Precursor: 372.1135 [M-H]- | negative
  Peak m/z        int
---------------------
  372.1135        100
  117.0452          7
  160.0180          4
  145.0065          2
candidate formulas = C17H19N5O3S (-0.2 ppm), C16H21ClFN3O4 (+0.8 ppm), C11H25Cl2N7OS (-2.8 ppm), C12H23NO12 (-3.3 ppm); 49 CHNOPSFCl formulas within 5 ppm
formula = C17H19N5O3S
fragments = 160.0180 C4H6N3O2S-; 117.0452 C7H5N2-
groups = amide, nitrile, sulfonamide, benzene ring, piperidine, imidazole
smiles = Cn1cnc(S(=O)(=O)N2CCC(C(=O)Nc3cccc(C#N)c3)CC2)c1
instrument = Orbitrap ID-X
collision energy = NCE 20
